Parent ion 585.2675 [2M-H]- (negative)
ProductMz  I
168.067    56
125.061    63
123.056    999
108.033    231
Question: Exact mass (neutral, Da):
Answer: 293.1376
Question: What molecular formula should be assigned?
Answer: C14H19N3O4
Question: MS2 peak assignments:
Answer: 168.067 C8H10NO3-; 125.061 C7H9O2-; 123.056 C6H7N2O-
Question: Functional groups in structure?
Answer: carboxylic acid; methoxy; urea; pyridine
Question: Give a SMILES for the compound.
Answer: COc1cc(NC(=O)NC2CCC(C(=O)O)CC2)ccn1
Question: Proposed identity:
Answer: 4-{[(2-methoxypyridin-4-yl)carbamoyl]amino}cyclohexane-1-carboxylic acid
Question: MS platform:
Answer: Bruker timsTOF Pro 2
Question: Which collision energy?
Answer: 60 eV
Question: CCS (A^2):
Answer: 250.9
